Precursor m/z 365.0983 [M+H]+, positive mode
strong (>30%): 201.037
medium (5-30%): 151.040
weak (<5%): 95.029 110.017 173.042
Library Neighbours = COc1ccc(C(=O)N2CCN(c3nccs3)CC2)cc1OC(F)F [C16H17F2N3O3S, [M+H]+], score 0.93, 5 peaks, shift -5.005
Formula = C14H18F2N2O5S
Smiles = COc1ccc(C(=O)N2CCN(S(C)(=O)=O)CC2)cc1OC(F)F
Name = 1-[3-(difluoromethoxy)-4-methoxybenzoyl]-4-methanesulfonylpiperazine
Instrument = Bruker timsTOF Pro 2
Collision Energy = 40 eV
Ccs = 178.1
